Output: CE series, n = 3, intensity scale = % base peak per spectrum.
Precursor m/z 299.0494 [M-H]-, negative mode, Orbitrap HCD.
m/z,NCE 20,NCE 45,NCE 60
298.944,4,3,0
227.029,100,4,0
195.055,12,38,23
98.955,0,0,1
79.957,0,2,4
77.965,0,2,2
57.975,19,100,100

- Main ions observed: 227.029 C12H7N2OS-
- Formula: C15H12N2O3S
- Report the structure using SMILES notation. O=C(O)CCSc1nnc(-c2ccc3ccccc3c2)o1
